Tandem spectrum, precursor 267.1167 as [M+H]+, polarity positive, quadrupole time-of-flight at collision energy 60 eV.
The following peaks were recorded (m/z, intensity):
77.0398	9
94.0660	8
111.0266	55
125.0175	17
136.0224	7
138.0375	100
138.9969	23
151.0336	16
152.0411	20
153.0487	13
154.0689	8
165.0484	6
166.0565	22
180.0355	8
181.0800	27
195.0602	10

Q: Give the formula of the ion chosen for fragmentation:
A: C13H19N2O2S+
Q: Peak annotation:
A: 181.0800 C9H13N2S+; 166.0565 C8H10N2S+; 153.0487 C7H9N2S+; 152.0411 C7H8N2S+; 151.0336 C7H7N2S+; 138.9969 C5H3N2OS+; 138.0375 C7H8NS+; 125.0175 C5H5N2S+
Q: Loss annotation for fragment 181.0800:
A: C4H6O2
Q: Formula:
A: C13H18N2O2S
Q: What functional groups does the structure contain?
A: amide; thiazole
Q: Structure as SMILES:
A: CC1(C(=O)Nc2nc3c(s2)CCC3(C)C)COC1
